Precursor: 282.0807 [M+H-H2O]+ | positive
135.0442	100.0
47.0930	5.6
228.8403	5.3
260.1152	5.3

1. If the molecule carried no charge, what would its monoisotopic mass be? 299.0827
2. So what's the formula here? C13H17NO5S
3. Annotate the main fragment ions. 135.0442 C8H7O2+
4. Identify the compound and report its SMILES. CC1(O)CCN(S(=O)(=O)c2ccc3c(c2)OCCO3)C1
5. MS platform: Bruker timsTOF Pro 2
6. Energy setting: stepped 20/40/60 eV
7. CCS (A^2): 160.2
